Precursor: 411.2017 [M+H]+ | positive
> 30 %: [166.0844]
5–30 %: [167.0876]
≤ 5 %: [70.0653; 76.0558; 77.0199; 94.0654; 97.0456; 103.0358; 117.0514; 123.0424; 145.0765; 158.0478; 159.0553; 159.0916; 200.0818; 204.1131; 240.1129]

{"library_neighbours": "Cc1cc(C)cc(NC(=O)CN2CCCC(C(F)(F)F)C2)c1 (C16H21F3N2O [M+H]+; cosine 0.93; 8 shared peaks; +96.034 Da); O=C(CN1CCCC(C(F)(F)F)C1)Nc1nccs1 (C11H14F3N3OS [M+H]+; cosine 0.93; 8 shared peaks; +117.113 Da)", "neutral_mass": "410.1930", "candidate_formulas": "C20H25F3N4O2 (+3.6 ppm), C10H23F5N10O2 (+4.5 ppm), C25H28ClFN2 (+4.7 ppm), C14H30F4N4O3S (-7.4 ppm); 104 CHNOPSFCl formulas within 10 ppm", "formula": "C20H25F3N4O2", "smiles": "Cc1c(NC(=O)CCN2CCCC(C(F)(F)F)C2)c(=O)n(-c2ccccc2)n1C", "name": "N-(1,5-dimethyl-3-oxo-2-phenyl-2,3-dihydro-1H-pyrazol-4-yl)-3-[3-(trifluoromethyl)piperidin-1-yl]propanamide", "instrument": "Bruker timsTOF Pro 2", "collision_energy": "60 eV", "ccs": "188.8"}
